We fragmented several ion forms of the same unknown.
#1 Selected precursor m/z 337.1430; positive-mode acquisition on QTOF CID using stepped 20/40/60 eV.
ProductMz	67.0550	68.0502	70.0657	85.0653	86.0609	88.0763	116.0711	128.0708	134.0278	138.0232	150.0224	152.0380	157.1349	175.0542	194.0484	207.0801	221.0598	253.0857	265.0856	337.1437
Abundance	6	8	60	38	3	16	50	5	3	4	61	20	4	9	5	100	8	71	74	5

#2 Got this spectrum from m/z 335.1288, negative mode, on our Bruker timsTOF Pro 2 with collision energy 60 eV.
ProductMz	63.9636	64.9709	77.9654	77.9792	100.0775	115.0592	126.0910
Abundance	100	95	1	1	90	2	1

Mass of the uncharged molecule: 336.1357 from 337.1430 as [M+H]+; 336.1361 from 335.1288 as [M-H]-.
Question: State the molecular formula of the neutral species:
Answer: C13H24N2O6S
Question: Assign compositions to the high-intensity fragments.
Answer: from the [M-H]- precursor, 100.0775 C5H10NO-; 64.9709 HO2S-; 63.9636 O2S-
Question: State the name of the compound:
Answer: 1-[(2-methoxyethyl)(oxan-4-yl)sulfamoyl]pyrrolidine-2-carboxylic acid
Question: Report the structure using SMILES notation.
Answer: COCCN(C1CCOCC1)S(=O)(=O)N1CCCC1C(=O)O
